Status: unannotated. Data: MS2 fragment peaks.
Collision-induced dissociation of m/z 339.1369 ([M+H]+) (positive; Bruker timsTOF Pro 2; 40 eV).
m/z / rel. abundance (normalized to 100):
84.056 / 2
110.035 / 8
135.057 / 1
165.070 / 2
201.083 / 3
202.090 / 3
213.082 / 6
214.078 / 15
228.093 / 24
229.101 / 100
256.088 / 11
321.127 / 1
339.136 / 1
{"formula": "C17H15FN6O", "groups": "amide, benzene ring, aryl fluoride", "smiles": "Cn1cnc(C(=O)N2CCc3nnc(-c4ccc(F)cc4)cc3C2)n1"}
